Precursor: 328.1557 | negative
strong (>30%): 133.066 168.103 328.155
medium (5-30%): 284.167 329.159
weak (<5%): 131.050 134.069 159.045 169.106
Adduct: [M-H]-
Formula: C19H23NO4
Precursor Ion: C19H22NO4-
Fragments: 284.167 C18H22NO2-, 168.103 C9H14NO2-, 133.066 C9H9O-
Neutral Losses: CO2 (carbon dioxide) to 284.167
Smiles: c12ccccc1C(C(=O)N1CC3CCCCC3(C(=O)O)C1)CCO2
Instrument: Bruker timsTOF Pro 2
Collision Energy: stepped 20/40/60 eV
Ccs: 183.8
